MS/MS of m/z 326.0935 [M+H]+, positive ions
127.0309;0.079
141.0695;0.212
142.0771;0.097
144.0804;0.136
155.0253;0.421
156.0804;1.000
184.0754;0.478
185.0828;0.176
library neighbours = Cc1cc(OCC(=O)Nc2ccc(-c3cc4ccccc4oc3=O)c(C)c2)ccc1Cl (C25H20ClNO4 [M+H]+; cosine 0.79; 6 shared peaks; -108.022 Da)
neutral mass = 325.0870
candidate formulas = C11H20ClN3O4S (-0.2 ppm), C9H13F6N3O3 (+0.3 ppm), C14H17Cl2N5 (+0.4 ppm), C19H16ClNO2 (-2.3 ppm), C10H9F2N9O2 (+4.6 ppm); 32 CHNOPSFCl formulas within 5 ppm
formula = C19H16ClNO2
name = 2-(4-chloro-3-methylphenoxy)-N-(1-naphthyl)acetamide
smiles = Cc1cc(OCC(=O)Nc2cccc3ccccc23)ccc1Cl
instrument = Orbitrap ID-X
collision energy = NCE 30
